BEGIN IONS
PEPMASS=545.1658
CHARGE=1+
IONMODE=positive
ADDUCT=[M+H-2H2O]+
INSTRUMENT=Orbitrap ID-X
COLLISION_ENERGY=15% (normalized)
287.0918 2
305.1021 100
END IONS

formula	C27H32O14
fragments	305.1021 C16H17O6+
class	Flavonoid glycosides
np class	Shikimates and Phenylpropanoids / Flavonoids
smiles	CC1OC(OCC2OC(Oc3cc(O)c4c(c3)OC(c3ccc(O)cc3)CC4=O)C(O)C(O)C2O)C(O)C(O)C1O
name	Naringenin-7-O-rutinoside
